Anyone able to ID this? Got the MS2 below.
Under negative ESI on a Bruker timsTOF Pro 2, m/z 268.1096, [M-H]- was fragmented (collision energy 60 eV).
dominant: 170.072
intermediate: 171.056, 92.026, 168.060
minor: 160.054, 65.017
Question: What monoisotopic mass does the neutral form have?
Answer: 269.1164
Question: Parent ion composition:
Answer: C15H14N3O2-
Question: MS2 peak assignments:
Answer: 170.072 C10H8N3-, 92.026 C4H2N3-
Question: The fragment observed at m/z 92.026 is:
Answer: C4H2N3-
Question: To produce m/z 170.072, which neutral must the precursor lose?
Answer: C5H6O2
Question: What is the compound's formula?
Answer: C15H15N3O2
Question: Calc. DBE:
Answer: 10
Question: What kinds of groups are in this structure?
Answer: amide, benzene ring, pyrimidine
Question: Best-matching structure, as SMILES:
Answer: O=C(Nc1ccnc(-c2ccccc2)n1)C1CCOC1
